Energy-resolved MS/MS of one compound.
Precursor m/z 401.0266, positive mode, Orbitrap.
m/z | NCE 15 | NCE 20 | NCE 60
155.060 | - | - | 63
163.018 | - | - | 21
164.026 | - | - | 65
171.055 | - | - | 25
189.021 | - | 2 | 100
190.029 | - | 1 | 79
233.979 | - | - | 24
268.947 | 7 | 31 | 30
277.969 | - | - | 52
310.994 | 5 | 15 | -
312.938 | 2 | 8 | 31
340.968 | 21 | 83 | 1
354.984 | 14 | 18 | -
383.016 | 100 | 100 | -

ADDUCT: [M+H]+
FRAGMENTS: 383.016 C16H17BrClN2O2+, 354.984 C14H13BrClN2O2+, 340.968 C13H11BrClN2O2+, 312.938 C11H7BrClN2O2+, 310.994 C13H13BrClN2+, 277.969 C11H7BrN2O2+, 268.947 C10H7BrClN2+
FORMULA: C16H18BrClN2O3
SMILES: CCOC(=O)c1nc(Br)n(C(C)C)c1C(O)c1ccc(Cl)cc1
